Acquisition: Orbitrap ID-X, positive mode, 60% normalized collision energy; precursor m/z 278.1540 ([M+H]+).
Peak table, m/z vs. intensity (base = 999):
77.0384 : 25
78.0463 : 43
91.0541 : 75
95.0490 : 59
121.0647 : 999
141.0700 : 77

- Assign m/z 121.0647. C8H9O+
- Key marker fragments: 121.0647 = methoxybenzyl, 91.0541 = benzyl/tropylium, 77.0384 = phenyl
- Which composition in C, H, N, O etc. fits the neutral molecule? C19H19NO
- Total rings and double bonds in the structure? 11
- Structural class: Naphthalenes
- Report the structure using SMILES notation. c1ccc2c(CNCc3ccc(OC)cc3)cccc2c1
